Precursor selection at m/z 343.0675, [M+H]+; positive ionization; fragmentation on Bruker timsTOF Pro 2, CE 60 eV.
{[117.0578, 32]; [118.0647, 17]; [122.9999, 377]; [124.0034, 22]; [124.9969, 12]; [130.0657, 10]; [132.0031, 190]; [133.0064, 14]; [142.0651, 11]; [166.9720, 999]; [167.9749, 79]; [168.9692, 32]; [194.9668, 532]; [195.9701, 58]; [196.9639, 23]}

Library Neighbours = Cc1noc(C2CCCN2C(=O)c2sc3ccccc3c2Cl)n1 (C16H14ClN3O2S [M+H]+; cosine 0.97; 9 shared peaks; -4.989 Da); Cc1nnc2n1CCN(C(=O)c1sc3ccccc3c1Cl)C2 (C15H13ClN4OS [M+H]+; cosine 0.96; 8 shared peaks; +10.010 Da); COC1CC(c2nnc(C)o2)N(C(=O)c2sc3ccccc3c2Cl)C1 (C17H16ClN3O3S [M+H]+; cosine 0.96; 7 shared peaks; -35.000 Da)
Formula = C18H15ClN2OS
Fragments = 194.9668 C9H4ClOS+, 166.9720 C8H4ClS+, 132.0031 C8H4S+
Smiles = O=C(c1sc2ccccc2c1Cl)N1CCC(c2ccccn2)C1
Name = 2-[1-(3-chloro-1-benzothiophene-2-carbonyl)pyrrolidin-3-yl]pyridine
